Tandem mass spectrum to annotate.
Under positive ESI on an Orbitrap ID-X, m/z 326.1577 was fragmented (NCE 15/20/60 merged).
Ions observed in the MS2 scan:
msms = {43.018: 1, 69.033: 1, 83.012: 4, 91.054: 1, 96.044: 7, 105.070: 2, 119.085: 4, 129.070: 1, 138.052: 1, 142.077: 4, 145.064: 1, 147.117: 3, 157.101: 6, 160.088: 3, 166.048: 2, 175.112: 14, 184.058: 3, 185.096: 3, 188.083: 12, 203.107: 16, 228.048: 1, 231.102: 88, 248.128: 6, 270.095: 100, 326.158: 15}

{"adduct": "[M+Na]+", "neutral_losses": "C4H8 (butene) to 270.095", "formula": "C14H25NO6", "smiles": "COC(=O)CCC(NC(=O)OC(C)C)C(=O)OC(C)(C)C"}
